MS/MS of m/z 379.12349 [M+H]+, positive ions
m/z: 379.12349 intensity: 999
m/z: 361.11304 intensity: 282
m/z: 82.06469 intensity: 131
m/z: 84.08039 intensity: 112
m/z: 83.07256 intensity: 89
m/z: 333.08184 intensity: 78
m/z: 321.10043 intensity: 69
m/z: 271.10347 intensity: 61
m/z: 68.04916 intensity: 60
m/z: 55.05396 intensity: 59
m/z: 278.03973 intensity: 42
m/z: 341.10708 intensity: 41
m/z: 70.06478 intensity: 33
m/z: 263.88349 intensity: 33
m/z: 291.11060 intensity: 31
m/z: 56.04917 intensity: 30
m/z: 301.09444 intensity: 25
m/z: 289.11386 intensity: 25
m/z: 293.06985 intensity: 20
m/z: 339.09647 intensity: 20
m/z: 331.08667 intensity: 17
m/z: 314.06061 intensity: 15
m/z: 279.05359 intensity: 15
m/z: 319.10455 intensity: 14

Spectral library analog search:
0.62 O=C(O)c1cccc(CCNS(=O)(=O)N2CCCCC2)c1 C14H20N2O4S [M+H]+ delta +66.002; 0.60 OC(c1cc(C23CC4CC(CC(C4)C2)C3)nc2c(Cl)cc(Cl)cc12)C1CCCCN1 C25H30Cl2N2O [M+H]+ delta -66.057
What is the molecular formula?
C17H16F6N2O
What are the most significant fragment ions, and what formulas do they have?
361.11304 C17H15F6N2+; 333.08184 C15H11F6N2+; 84.08039 C5H10N+; 83.07256 C5H9N+; 82.06469 C5H8N+
Ontology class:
4-quinolinemethanols
Structure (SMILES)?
OC(c1cc(C(F)(F)F)nc2c(C(F)(F)F)cccc12)C1CCCCN1
Compound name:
mefloquine
Instrument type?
Orbitrap ID-X
Energy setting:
stepped or merged NCE 20/45/60
